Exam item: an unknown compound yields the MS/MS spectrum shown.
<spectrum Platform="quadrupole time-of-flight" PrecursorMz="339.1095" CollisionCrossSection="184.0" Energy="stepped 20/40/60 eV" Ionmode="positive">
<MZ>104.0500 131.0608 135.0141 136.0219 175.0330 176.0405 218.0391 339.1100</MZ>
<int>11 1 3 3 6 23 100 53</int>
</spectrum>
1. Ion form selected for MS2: [M+H]+
2. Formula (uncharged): C15H16F2N4OS
3. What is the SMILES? O=C(NCc1nc(-c2ccncc2)cs1)N1CCCC1C(F)F
